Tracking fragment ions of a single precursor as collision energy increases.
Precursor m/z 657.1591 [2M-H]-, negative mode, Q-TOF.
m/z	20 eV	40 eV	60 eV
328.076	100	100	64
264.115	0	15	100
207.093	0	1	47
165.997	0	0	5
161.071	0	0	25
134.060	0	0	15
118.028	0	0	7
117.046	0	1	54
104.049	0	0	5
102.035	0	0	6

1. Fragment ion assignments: 328.076 C16H14N3O3S-, 161.071 C9H9N2O-, 134.060 C8H8NO-, 117.046 C7H5N2-
2. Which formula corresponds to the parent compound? C16H15N3O3S
3. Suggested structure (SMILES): CNC(=O)c1cccc(CNS(=O)(=O)c2ccc(C#N)cc2)c1
4. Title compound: 3-[(4-cyanobenzenesulfonamido)methyl]-N-methylbenzamide
